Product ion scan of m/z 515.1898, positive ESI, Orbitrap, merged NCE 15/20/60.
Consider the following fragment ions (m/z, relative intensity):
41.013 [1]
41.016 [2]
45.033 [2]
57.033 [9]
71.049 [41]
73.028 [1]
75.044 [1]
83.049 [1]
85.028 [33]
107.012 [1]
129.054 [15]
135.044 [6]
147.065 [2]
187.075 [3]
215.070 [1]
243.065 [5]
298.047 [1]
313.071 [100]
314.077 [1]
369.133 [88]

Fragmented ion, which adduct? [M+H]+
What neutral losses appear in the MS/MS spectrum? C6H10O4 (an anhydro-deoxyhexose) to 369.133
Composition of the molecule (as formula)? C27H30O10
Top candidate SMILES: COc1ccc(-c2oc3c(CC=C(C)C)c(O)cc(O)c3c(=O)c2OC2OC(C)C(O)C(O)C2O)cc1
Identity: Baohuoside I
Which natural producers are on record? Epimedium sagittatum, Epimedium pubescens, Epimedium acuminatum, among others
